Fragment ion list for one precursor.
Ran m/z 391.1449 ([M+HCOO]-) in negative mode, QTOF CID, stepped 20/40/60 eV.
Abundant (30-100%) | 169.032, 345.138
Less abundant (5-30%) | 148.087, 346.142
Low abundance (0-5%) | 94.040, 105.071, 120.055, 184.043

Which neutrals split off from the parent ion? CH2O2 (formic acid from the adduct) to 345.138. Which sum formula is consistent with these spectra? C17H22N4O2S. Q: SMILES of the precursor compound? CCc1ccccc1S(=O)(=O)N1CCC(Nc2cccnn2)CC1.
